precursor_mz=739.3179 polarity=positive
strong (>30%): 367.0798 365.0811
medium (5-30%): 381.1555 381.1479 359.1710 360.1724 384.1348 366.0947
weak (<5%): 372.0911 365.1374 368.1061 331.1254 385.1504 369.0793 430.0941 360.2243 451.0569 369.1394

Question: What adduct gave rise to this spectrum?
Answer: [2M+Na]+
Question: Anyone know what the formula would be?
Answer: C18H22N4O4
Question: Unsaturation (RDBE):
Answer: 10
Question: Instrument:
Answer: Bruker timsTOF Pro 2
Question: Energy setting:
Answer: 20 eV
Question: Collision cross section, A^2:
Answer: 259.4
